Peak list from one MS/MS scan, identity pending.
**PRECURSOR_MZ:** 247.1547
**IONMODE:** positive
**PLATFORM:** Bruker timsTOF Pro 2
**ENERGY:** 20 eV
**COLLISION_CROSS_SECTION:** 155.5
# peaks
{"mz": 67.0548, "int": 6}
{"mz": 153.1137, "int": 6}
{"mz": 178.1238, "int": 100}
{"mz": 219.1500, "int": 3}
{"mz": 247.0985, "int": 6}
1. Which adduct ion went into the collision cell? [M+H]+
2. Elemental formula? C13H18N4O
3. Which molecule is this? 1-{[(2S)-1-(cyclopent-3-ene-1-carbonyl)pyrrolidin-2-yl]methyl}-1H-1,2,3-triazole
4. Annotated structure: O=C(C1CC=CC1)N1CCCC1Cn1ccnn1
